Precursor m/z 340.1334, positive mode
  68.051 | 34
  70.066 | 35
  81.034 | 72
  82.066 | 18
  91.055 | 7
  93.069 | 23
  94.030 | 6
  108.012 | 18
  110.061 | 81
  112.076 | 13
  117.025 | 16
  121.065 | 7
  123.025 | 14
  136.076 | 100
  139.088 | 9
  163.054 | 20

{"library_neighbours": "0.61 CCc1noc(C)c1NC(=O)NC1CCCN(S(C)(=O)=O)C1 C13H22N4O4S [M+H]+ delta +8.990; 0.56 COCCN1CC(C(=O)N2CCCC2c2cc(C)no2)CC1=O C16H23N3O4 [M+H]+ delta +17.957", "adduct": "[M+H]+", "neutral_mass": "339.1253", "candidate_formulas": "C15H21N3O4S (+2.5 ppm), C12H25N3O4S2 (-7.4 ppm), C19H13N7 (+8.5 ppm), C12H22F5NO2S (-8.9 ppm); 59 CHNOPSFCl formulas within 10 ppm", "formula": "C15H21N3O4S", "precursor_ion": "C15H22N3O4S+", "smiles": "Cc1noc(C)c1CN(C)S(=O)(=O)N1CCCC1c1ccco1", "instrument": "Bruker timsTOF Pro 2", "collision_energy": "40 eV", "ccs": "165.4"}
